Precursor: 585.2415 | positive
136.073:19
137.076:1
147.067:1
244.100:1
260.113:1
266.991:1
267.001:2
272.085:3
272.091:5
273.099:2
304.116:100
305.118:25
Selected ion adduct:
[2M+Na]+
Which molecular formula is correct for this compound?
C14H19NO5
What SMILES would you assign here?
COCC1(C(=O)O)CCCN1C(=O)CCc1ccco1
Instrument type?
Bruker timsTOF Pro 2
CE:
40 eV
Collision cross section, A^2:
223.0
